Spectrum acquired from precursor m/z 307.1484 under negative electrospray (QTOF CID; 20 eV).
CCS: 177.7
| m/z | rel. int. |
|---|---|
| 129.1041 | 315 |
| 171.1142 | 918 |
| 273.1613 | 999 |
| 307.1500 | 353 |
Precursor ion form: [M-H]-. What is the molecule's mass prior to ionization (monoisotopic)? 308.1558. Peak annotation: 171.1142 C8H15N2O2-; 129.1041 C6H13N2O-. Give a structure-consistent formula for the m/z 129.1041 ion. C6H13N2O-. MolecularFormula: C16H24N2O2S. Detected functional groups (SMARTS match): amide; thioether; benzene ring. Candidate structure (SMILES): Cc1ccc(CSCC(=O)NCC(=O)NC(C)(C)C)cc1.
